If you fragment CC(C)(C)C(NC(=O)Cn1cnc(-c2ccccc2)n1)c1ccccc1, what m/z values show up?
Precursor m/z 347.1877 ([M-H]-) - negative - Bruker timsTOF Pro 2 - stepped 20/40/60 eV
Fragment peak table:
High (> 30 %): 347.188 [C21H23N4O-] 158.072 [C9H8N3-] 144.057 [C8H6N3-] | Low (≤ 5 %): 290.119 [C17H14N4O-] 116.050 [C8H6N-] 102.035 [C7H4N-]
CCS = 203.2
